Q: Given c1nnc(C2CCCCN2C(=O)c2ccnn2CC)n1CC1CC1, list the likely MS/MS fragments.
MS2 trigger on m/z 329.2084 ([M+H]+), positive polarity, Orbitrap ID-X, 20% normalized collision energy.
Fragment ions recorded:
329.2084   1000
246.1347   734
275.1614   607
206.1286   407
123.0549   267
177.1021   182
179.0924   158
124.0865   115
